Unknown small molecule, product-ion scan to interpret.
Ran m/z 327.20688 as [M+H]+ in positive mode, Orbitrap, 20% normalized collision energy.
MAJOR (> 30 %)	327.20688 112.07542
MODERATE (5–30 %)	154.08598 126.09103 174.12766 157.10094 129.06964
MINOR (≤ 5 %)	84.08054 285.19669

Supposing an [M+H]+ ion, M works out to 327.20688 - 1.0073 = 326.1996 Da.
Candidates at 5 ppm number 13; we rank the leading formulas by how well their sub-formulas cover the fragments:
C20H26N2O2 +0.5 ppm, 100%
C17H27FN2O3 -3.0 ppm, 85%
C10H24F2N8O2 +1.8 ppm, 79%
The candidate C20H26N2O2 wins on explained fragment intensity; error +0.5 ppm, RDBE 9.
Fragment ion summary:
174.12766 C12H16N+, loss of C8H11NO2
157.10094 C12H13+, loss of C8H14N2O2
154.08598 C8H12NO2+, loss of C12H15N
126.09103 C7H12NO+, loss of C13H15NO
112.07542 C6H10NO+, loss of C14H17NO
Matched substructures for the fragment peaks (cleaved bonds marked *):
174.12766 *N1CC2(CC(c3ccccc3)C2)C1
157.10094 *CC1(C*)CC(c2ccccc2)C1
154.08598 *C(=O)C1CCN(C(C)=O)CC1
126.09103 *C1CCN(C(C)=O)CC1
Record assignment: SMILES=CC(=O)N1CCC(C(=O)N2CC3(CC(c4ccccc4)C3)C2)CC1; formula=C20H26N2O2
